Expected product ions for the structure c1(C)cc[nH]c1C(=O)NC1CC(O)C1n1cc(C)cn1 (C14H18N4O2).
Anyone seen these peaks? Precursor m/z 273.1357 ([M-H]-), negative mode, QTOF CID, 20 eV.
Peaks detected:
strong (>30%): 123.056 149.072 255.125
medium (5-30%): 80.051 81.046 148.088 173.072 273.136
